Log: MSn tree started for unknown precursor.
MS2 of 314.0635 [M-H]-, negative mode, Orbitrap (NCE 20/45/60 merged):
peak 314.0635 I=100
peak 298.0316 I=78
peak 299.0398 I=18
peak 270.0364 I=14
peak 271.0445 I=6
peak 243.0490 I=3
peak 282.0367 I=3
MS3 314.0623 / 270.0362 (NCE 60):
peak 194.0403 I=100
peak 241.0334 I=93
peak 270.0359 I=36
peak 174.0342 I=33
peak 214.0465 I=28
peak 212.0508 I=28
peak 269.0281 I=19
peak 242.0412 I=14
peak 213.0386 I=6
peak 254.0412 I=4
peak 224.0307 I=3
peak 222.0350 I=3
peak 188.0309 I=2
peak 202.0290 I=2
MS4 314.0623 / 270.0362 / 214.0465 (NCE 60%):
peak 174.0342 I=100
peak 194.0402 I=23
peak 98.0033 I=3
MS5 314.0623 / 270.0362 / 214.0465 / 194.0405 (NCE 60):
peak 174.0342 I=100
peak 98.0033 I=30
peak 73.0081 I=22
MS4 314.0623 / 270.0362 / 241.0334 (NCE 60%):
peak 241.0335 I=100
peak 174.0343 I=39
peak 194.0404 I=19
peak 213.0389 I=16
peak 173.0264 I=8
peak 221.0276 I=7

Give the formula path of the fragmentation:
C17H10F2NO3-, minus C2H4O gives C15H6F2NO2-, minus C2O2 gives C13H6F2N-, minus FH gives C13H5FN-
C17H10F2NO3-, minus C2H4O gives C15H6F2NO2-, minus CHO gives C14H5F2NO-
Formula: C17H11F2NO3
Smiles: COc1ccc(C(=O)c2c[nH]c3cc(F)c(F)cc3c2=O)cc1
